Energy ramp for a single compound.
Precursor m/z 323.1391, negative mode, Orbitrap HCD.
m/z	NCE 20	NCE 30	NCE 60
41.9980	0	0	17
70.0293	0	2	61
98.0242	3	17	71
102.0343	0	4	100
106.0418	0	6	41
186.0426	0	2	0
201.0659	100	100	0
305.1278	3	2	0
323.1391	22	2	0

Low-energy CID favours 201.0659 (C11H9N2O2-), whereas high-energy CID favours 102.0343 (C7H4N-).
Q: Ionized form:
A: [M-H]-
Q: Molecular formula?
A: C19H20N2O3
Q: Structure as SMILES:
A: COc1ccc(CC(C)(O)CNC(=O)c2cccc(C#N)c2)cc1
